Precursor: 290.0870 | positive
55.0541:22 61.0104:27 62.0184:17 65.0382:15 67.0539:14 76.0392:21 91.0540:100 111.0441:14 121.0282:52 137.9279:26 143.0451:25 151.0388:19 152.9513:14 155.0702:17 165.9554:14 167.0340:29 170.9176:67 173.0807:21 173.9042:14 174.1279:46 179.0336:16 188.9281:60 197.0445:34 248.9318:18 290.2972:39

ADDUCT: [M+H-2H2O]+
FORMULA: C11H19NO10
PRECURSOR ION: C11H16NO8+
FRAGMENTS: 197.0445 C9H9O5+, 173.0807 C8H13O4+, 167.0340 C8H7O4+, 111.0441 C6H7O2+, 76.0392 C2H6NO2+
RDBE: 3
CLASS: Organooxygen compounds / Carbohydrates and carbohydrate conjugates
NP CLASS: Carbohydrates > Aminosugars and aminoglycosides > Aminosugars
GROUPS: carboxylic acid; amide; alcohol
NAME: 3,5-Dideoxy-5-((Hydroxyacetyl)amino)-D-glycero-D-galacto-2-nonulosonic Acid
SMILES: O=C(CO)NC1C(O)CC(O)(C(=O)O)OC1C(O)C(O)CO
REPORTED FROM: Homo sapiens
INSTRUMENT: Orbitrap ID-X
COLLISION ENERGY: merged NCE 20/30/60
